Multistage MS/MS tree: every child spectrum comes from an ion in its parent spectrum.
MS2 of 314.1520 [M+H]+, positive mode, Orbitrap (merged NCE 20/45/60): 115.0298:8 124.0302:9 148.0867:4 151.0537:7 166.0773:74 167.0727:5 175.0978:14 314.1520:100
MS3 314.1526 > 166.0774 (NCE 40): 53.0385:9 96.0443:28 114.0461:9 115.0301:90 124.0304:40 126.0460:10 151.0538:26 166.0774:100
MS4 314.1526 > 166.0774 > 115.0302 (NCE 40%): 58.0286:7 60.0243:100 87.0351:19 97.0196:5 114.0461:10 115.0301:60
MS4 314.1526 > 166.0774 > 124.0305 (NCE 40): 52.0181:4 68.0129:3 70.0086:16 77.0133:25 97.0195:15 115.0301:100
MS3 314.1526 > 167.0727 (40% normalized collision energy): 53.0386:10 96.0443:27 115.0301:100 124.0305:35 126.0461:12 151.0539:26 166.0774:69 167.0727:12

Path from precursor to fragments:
C15H17FN7+ -(C7H8N4)-> C8H9FN3+ -(C3H6)-> C5H3FN3+
C15H17FN7+ -(C8H9N3)-> C7H8FN4+
{"formula": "C15H16FN7", "smiles": "Cc1cc(N2CCN(c3ncc(F)cn3)CC2)n2nccc2n1"}
